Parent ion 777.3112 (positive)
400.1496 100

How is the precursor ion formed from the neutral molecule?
[2M+Na]+
Give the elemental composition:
C19H19N7O2
Annotate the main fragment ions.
400.1496 C19H19N7NaO2+
Instrument:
Bruker timsTOF Pro 2
Which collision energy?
stepped 20/40/60 eV
CCS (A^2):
267.1
